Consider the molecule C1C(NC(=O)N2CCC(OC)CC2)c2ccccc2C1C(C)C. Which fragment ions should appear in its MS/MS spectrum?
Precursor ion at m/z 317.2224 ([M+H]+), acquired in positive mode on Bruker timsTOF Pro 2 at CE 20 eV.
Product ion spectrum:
84.082 8
116.108 38
117.071 9
127.088 6
142.087 60
159.117 100
317.223 37
CCS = 180.2
